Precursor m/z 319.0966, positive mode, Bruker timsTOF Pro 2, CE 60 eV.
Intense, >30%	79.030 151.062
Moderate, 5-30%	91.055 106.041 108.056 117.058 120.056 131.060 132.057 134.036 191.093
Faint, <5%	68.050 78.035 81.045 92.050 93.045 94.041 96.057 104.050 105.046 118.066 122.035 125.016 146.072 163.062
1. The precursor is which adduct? [M+H]+
2. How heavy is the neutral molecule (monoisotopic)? 318.0884
3. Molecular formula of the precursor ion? C15H16ClN4O2+
4. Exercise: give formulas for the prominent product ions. 151.062 C6H7N4O+; 120.056 C6H6N3+; 79.030 C4H3N2+
5. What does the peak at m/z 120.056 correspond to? C6H6N3+
6. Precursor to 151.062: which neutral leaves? C9H9ClO
7. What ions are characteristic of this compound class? 125.016 = chlorobenzyl
8. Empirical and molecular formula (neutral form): C15H15ClN4O2
9. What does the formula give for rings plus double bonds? 10
10. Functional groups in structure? amide; aniline nitrogen; benzene ring; pyrrolidine; aryl chloride
11. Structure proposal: NC(=O)c1ccc(N2CCC(Oc3cccc(Cl)c3)C2)nn1
